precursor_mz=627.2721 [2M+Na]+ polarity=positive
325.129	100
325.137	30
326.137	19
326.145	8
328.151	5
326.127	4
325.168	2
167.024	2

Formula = C20H18N2O
Smiles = O=C(c1ccc2ccccc2c1)N1CCCC1c1cccnc1
Instrument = Bruker timsTOF Pro 2
Collision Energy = stepped 20/40 eV
Ccs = 248.7
